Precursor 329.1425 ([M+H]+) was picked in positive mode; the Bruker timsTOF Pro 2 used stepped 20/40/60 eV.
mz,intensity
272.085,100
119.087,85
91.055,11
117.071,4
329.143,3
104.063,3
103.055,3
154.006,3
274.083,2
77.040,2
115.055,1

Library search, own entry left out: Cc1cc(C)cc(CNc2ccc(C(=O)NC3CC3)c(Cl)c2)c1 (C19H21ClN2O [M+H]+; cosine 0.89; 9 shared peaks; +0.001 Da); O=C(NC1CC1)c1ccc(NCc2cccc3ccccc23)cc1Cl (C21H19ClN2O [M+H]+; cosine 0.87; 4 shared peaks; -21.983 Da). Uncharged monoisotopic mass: 328.1342. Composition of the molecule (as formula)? C19H21ClN2O. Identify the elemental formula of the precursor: C19H22ClN2O+. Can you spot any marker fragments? 91.055 = benzyl/tropylium. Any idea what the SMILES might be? Cc1cccc(C)c1CNc1ccc(C(=O)NC2CC2)c(Cl)c1.
